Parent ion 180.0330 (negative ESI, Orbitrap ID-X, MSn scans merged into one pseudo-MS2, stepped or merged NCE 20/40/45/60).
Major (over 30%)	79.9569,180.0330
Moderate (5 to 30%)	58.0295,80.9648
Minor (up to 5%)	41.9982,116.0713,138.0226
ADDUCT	[M-H]-
FORMULA	C5H11NO4S
FRAGMENTS	80.9648 HO3S-, 79.9569 O3S-, 58.0295 C2H4NO-
SMILES	CC(=O)NCCCS(=O)(=O)O
NAME	Acamprosate
